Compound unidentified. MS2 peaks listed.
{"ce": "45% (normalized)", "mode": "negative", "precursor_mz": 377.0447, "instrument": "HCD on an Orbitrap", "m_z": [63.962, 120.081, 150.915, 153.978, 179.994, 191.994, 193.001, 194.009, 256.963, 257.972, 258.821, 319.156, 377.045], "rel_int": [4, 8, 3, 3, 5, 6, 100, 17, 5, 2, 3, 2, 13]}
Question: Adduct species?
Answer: [M-H]-
Question: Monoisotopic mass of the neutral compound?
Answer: 378.0530
Question: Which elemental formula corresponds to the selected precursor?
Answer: C17H17N2O2S3-
Question: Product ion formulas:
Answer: 256.963 C9H7NO2S3-, 194.009 C9H8NS2-, 193.001 C9H7NS2-, 191.994 C9H6NS2-, 179.994 C8H6NS2-, 120.081 C8H10N-, 63.962 O2S-
Question: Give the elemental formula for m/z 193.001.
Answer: C9H7NS2-
Question: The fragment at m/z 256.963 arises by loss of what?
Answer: C8H10N
Question: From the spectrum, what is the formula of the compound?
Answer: C17H18N2O2S3
Question: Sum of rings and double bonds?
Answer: 10
Question: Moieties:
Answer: aniline nitrogen, sulfonamide, benzene ring, thiophene, thiazole
Question: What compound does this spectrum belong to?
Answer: N-(2-ethylphenyl)-2-methyl-5-(4-methyl-1,3-thiazol-2-yl)thiophene-3-sulfonamide
Question: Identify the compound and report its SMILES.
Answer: CCc1ccccc1NS(=O)(=O)c1cc(-c2nc(C)cs2)sc1C
